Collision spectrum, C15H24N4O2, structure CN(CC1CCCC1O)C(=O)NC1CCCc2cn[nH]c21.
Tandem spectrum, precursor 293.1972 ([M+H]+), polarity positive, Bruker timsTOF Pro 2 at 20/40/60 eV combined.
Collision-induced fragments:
++ [5 to 30%]: 94.065 [C6H8N+] / 112.113 [C7H14N+] / 156.102 [C8H14NO2+]
+++ [over 30%]: 121.077 [C7H9N2+] / 130.123 [C7H16NO+] / 155.118 [C8H15N2O+] / 173.128 [C8H17N2O2+] / 293.197 [C15H25N4O2+]
Collision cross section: 168.1
